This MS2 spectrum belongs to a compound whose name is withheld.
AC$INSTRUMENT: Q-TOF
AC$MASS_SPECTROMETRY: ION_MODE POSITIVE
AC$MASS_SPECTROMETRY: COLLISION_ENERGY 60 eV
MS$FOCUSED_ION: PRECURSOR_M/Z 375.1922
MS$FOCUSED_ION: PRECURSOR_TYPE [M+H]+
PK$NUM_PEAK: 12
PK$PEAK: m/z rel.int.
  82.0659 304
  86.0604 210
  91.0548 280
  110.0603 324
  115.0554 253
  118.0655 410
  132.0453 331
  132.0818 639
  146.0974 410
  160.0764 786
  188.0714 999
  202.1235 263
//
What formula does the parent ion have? C20H27N2O5+
What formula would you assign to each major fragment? 188.0714 C11H10NO2+, 160.0764 C10H10NO+, 146.0974 C10H12N+, 132.0818 C9H10N+, 118.0655 C8H8N+
Fragment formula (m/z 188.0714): C11H10NO2+
Formula: C20H26N2O5
Functional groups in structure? carboxylic acid, amide, lactam, benzene ring, morpholine
In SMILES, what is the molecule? CC(C)c1ccc(N2CCC(C(=O)N3CCOC(CC(=O)O)C3)C2=O)cc1
Record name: 2-(4-{2-oxo-1-[4-(propan-2-yl)phenyl]pyrrolidine-3-carbonyl}morpholin-2-yl)acetic acid
